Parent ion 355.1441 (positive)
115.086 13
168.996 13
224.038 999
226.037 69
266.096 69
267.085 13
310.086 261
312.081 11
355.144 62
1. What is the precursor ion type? [M+H]+
2. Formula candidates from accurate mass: C13H16F2N8O2 (+1.1 ppm), C15H22N4O4S (+1.8 ppm), C13H24F2N4OS2 (+2.4 ppm), C22H23ClO2 (-5.2 ppm); 76 CHNOPSFCl formulas within 10 ppm
3. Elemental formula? C15H22N4O4S
4. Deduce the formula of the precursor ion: C15H23N4O4S+
5. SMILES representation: N(CCNC(=O)N(C)C)C(=O)c1cccc(S(=O)(=O)NCC=C)c1
6. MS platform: Bruker timsTOF Pro 2
7. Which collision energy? 20 eV
8. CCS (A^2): 192.7
